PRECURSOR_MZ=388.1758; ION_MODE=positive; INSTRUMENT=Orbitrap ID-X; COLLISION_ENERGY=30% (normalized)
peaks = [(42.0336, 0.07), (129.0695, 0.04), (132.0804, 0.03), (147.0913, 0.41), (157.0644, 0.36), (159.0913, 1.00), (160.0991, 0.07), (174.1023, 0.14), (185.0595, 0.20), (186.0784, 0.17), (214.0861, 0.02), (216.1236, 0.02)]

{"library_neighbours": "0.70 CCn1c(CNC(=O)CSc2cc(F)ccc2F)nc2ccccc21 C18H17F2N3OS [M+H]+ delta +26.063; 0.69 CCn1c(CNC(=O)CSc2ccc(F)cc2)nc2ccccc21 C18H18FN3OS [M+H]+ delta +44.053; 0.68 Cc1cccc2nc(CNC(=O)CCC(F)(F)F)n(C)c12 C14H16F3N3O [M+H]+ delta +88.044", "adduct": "[M+H]+", "candidate_formulas": "C16H28F3NO4S (-1.5 ppm), C22H21N5O2 (-2.6 ppm), C20H20F3N5 (+3.7 ppm); 40 CHNOPSFCl formulas within 5 ppm", "formula": "C22H21N5O2", "precursor_ion": "C22H22N5O2+", "fragments": "185.0595 C12H9O2+; 157.0644 C11H9O+; 129.0695 C10H9+; 42.0336 C2H4N+", "smiles": "Cc1ccc(-n2nnnc2CNC(=O)COc2ccc3ccccc3c2)cc1C"}
